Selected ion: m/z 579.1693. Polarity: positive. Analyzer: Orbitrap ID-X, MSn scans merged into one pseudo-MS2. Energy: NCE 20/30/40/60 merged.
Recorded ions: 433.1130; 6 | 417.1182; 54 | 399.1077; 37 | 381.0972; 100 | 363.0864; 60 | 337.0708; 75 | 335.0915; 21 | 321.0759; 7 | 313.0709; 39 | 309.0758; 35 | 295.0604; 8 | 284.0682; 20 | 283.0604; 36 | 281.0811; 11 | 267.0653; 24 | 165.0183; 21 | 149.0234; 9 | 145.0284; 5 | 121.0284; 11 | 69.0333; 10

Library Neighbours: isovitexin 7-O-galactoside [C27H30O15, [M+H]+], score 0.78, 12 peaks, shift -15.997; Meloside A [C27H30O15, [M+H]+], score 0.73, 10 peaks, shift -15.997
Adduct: [M+H]+
Formula: C27H30O14
Precursor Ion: C27H31O14+
Fragments: 381.0972 C21H17O7+, 363.0864 C21H15O6+, 337.0708 C19H13O6+
Smiles: CC1OC(Oc2cc(O)c3c(=O)cc(-c4ccc(O)cc4)oc3c2C2OC(CO)C(O)C(O)C2O)C(O)C(O)C1O
